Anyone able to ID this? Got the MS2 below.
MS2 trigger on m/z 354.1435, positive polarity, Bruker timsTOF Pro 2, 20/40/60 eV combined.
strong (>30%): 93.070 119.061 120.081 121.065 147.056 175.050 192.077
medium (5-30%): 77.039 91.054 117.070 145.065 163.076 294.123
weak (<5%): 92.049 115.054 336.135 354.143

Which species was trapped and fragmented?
[M+H]+
Q: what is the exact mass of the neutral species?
353.1376
Assign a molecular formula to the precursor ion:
C19H20N3O4+
Interpreted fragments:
192.077 C9H10N3O2+, 175.050 C9H7N2O2+, 147.056 C8H7N2O+, 121.065 C8H9O+, 93.070 C7H9+
The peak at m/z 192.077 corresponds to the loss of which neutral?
C10H10O2
Which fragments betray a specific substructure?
91.054 = benzyl/tropylium; 77.039 = phenyl
Composition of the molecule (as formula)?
C19H19N3O4
Connectivity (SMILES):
Cc1ccccc1C(CC(=O)O)NC(=O)Cn1c(=O)[nH]c2ccccc21
